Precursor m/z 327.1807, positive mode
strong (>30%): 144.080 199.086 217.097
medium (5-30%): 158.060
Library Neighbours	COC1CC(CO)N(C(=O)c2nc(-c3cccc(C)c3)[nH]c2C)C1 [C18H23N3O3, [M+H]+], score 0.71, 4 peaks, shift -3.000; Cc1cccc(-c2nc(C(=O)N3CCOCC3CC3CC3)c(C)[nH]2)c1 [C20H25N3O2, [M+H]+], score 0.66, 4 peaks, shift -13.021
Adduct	[M+H]+
Candidate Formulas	C10H26N6O4S (-0.6 ppm), C18H22N4O2 (-2.6 ppm), C11H27N4O5P (+4.7 ppm), C15H31FO2S2 (-4.7 ppm); 18 CHNOPSFCl formulas within 5 ppm
Formula	C18H22N4O2
Fragments	199.086 C12H11N2O+
Smiles	Cc1cccc(-c2nc(C(=O)N3CC(=O)N(C)C(C)C3)c(C)[nH]2)c1
Instrument	Orbitrap ID-X
Collision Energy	60% (normalized)
